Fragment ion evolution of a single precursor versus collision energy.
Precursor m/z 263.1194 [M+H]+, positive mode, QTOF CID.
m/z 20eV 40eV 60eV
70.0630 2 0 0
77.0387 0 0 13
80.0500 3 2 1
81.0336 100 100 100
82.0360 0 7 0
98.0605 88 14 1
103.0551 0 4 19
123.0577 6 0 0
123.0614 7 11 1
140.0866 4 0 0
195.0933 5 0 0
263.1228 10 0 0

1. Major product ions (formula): 123.0614 C8H8F+, 98.0605 C5H8NO+, 81.0336 C5H5O+, 77.0387 C6H5+
2. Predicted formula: C14H15FN2O2
3. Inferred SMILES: O=C(NCCc1ccccc1F)NCc1ccco1
4. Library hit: 1-[2-(2-fluorophenyl)ethyl]-3-[(furan-2-yl)methyl]urea
